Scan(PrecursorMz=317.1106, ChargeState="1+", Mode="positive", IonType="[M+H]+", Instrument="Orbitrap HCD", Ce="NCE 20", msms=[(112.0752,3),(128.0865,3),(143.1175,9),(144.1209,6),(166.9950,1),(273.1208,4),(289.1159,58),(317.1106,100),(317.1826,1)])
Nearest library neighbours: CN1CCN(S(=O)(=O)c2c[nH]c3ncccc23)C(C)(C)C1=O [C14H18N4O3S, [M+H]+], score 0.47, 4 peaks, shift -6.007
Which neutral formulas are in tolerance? C12H12N8O3 (+0.3 ppm), C14H15F3N2O3 (-0.5 ppm), C17H17FN2OS (-3.9 ppm), C7H21ClN8S2 (+4.5 ppm); 33 CHNOPSFCl formulas within 5 ppm
From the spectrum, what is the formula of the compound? C14H15F3N2O3
Structure, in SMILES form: CC1(C)C(C(F)(F)F)CCN1C(=O)c1ccnc(C(=O)O)c1
